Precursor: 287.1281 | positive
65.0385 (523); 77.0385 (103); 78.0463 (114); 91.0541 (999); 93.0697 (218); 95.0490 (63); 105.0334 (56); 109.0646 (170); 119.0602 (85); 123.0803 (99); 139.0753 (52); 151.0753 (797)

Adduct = [M+H]+
Candidate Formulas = C17H18O4 (+1.1 ppm), C15H20F2OS (+1.9 ppm), C14H19FO5 (-2.9 ppm), C12H19ClN4O2 (+4.1 ppm), C11H19N4O3P (+4.7 ppm); 16 CHNOPSFCl formulas within 5 ppm
Formula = C17H18O4
Precursor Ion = C17H19O4+
Smiles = COc1cccc(OC)c1CCC(=O)c1ccc(O)cc1
Name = Cochinchinenin A
Instrument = Orbitrap ID-X, MSn scans merged into one pseudo-MS2
Collision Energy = merged NCE 15/20/40/60
